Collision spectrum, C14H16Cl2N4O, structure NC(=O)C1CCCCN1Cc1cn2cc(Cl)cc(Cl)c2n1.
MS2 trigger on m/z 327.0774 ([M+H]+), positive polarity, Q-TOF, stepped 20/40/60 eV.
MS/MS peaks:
m/z 84.0811,2.7[C5H10N+] 136.9905,5.9 145.9563,4.4 172.9676,40.5 198.9833,100.0[C8H5Cl2N2+] 282.0567,69.0[C13H14Cl2N3+] 327.0779,21.1[C14H17Cl2N4O+]
